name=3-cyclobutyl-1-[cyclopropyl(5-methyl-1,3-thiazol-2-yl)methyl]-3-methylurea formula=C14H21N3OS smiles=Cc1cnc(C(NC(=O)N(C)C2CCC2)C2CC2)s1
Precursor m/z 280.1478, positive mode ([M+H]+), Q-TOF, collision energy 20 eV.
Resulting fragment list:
+++ above 30% of base peak | 152.054 [C8H10NS+], 195.059 [C9H11N2OS+]
++ 5-30% | 86.097 [C5H12N+], 154.050
+ below 5% | 150.038 [C8H8NS+], 197.057
Ion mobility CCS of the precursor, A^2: 164.7
